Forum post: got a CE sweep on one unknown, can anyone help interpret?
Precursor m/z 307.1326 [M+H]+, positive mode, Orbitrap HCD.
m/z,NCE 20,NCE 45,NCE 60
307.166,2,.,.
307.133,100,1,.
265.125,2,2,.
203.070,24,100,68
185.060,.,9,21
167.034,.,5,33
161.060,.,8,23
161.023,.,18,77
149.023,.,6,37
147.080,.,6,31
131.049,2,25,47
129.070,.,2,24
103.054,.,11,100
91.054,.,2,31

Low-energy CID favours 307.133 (C20H19O3+), whereas high-energy CID favours 103.054 (C8H7+).
Fragment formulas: 203.070 C12H11O3+, 185.060 C12H9O2+, 161.060 C10H9O2+, 161.023 C9H5O3+, 147.080 C10H11O+, 131.049 C9H7O+, 129.070 C10H9+, 103.054 C8H7+. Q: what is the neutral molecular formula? C20H18O3. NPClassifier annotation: Shikimates and Phenylpropanoids > Flavonoids > Chalcones. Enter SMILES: CC1(C)C=Cc2c(ccc(C(=O)C=Cc3ccccc3)c2O)O1. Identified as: lonchocarpin.
